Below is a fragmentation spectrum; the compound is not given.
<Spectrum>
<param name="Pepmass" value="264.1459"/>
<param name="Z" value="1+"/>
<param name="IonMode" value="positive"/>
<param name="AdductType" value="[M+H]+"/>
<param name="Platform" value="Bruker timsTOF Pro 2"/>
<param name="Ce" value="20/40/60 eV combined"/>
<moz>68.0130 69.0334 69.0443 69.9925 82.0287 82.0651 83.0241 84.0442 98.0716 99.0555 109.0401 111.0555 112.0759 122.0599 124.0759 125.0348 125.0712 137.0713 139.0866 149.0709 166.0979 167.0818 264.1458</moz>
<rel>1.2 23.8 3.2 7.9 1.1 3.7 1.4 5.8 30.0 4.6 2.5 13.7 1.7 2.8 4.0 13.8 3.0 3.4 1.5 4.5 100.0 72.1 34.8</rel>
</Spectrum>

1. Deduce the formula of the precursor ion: C12H18N5O2+
2. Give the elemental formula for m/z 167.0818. C8H11N2O2+
3. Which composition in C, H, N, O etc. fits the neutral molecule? C12H17N5O2
4. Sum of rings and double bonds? 7
5. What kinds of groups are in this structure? amide
6. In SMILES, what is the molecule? Cc1nc(C)n(CC(C)C(=O)Nc2cc(C)on2)n1
